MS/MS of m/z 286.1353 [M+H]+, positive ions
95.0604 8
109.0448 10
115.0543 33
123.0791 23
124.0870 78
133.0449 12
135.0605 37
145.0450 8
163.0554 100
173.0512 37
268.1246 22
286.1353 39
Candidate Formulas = C16H16FN3O (+1.0 ppm), C9H24N3O3PS (+1.5 ppm), C8H20FN5O3S (+3.3 ppm); 9 CHNOPSFCl formulas within 5 ppm
Formula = C16H16FN3O
Fragments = 163.0554 C10H8FO+; 135.0605 C9H8F+; 124.0870 C6H10N3+
Smiles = Cc1cc(CNC(=O)C2CC2c2ccc(F)cc2)ncn1
Instrument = Orbitrap ID-X
Collision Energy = NCE 20/30/60 merged
